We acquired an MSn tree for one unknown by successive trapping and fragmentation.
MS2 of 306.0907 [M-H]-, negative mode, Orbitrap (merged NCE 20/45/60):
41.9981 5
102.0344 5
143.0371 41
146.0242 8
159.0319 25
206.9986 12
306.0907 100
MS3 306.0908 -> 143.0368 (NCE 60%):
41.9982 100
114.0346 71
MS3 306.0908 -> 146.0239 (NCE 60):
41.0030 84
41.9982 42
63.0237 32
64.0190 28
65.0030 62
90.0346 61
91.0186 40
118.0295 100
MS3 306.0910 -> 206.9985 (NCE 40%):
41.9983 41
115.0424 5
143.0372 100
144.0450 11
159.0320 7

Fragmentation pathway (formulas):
C14H16N3O3S- -(C5H11N2)-> C9H5NO3S-
- Which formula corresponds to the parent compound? C14H17N3O3S
- Identify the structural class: Isoquinolines and derivatives / Isoquinolones and derivatives
- SMILES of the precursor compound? O=c1[nH]ccc2c(S(=O)(=O)N3CCCNCC3)cccc12
- Compound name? Hydroxyfasudil
